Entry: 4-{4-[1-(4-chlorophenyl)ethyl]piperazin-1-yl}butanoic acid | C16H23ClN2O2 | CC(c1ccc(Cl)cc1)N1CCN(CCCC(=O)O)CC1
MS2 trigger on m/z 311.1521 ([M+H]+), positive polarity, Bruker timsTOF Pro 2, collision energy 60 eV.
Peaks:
| m/z | Intensität [%] |
| ----- | ----- |
| 77.0397 | 29 |
| 87.0451 | 3 |
| 102.0472 | 4 |
| 103.0550 | 100 |
| 112.0761 | 2 |
| 139.0318 | 31 |
CCS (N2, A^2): 177.6
